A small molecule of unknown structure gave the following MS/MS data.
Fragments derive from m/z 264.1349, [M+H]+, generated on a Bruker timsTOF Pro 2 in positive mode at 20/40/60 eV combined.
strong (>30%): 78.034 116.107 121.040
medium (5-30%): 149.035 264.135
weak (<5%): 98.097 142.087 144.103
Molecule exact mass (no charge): 263.1270
Precursor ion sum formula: C13H18N3O3+
Fragmentation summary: 149.035 C7H5N2O2+; 144.103 C7H14NO2+; 121.040 C6H5N2O+; 116.107 C6H14NO+; 78.034 C5H4N+
Assign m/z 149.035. C7H5N2O2+
What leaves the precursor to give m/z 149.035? C6H13NO
Elemental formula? C13H17N3O3
What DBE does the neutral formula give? 7
What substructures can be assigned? amide; pyridine; morpholine
Suggested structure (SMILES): CC1(C)CN(C(=O)C(=O)Nc2ccccn2)CCO1
Name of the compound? 2-(2,2-dimethylmorpholin-4-yl)-2-oxo-N-(pyridin-2-yl)acetamide
